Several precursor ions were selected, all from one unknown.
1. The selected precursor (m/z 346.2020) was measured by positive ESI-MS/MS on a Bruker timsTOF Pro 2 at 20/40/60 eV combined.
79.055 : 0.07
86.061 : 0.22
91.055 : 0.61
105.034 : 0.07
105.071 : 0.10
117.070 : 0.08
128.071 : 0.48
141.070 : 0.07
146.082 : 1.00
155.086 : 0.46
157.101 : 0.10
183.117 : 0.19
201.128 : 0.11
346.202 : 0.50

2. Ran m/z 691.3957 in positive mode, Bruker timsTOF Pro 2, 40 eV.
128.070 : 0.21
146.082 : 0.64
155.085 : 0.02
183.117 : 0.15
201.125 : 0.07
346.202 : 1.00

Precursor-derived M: 345.1947 from 346.2020 as [M+H]+, 345.1942 from 691.3957 as [2M+H]+.
- So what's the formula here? C20H27NO4
- Identify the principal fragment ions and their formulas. from the [M+H]+ precursor, 155.086 C12H11+, 146.082 C6H12NO3+, 128.071 C6H10NO2+, 91.055 C7H7+, 86.061 C4H8NO+
- SMILES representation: O=C(O)CC1CN(C(=O)CC2CCC(c3ccccc3)CC2)CCO1
